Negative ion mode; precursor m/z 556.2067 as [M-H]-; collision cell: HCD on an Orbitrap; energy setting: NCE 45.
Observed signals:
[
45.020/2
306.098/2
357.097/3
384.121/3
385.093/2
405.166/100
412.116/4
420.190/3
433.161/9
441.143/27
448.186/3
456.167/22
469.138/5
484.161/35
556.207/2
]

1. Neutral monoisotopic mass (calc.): 557.2153
2. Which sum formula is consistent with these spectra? C26H32ClN7O5
3. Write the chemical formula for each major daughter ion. 469.138 C22H22ClN6O4-, 441.143 C21H22ClN6O3-, 433.161 C22H21N6O4-
4. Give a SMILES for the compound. CNC(=O)COc1cc2cc(Nc3nc(N4CCC(C(=O)N(C)C)CC4)ncc3Cl)cc(OC)c2n(C)c1=O
